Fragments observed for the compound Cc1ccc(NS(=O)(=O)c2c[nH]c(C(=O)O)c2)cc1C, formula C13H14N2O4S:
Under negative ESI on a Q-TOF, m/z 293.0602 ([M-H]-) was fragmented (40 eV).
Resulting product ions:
- m 5–30 %: 64.0199 / 65.0277 / 66.0361 / 109.0173 / 145.0775
- s > 30 %: 81.0227 / 119.0747 / 120.0821 / 128.9893
Ion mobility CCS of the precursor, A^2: 163.4
